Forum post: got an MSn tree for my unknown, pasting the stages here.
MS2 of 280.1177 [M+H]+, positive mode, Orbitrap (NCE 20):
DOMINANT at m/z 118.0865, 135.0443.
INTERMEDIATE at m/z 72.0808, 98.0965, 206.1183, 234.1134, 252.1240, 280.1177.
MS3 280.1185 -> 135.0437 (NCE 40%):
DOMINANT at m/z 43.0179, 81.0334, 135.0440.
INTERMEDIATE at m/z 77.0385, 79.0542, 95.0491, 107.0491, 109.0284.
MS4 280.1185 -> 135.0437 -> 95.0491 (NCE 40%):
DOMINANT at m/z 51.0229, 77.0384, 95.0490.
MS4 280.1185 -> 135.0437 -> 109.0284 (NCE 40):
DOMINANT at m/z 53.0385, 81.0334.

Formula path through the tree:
C14H18NO5+ -(C6H11NO3)-> C8H7O2+ -(C2O)-> C6H7O+
C14H18NO5+ -(C6H11NO3)-> C8H7O2+ -(C2H2)-> C6H5O2+
1. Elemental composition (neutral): C14H17NO5
2. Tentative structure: CCCN(CC(=O)O)C(=O)C1COc2ccccc2O1
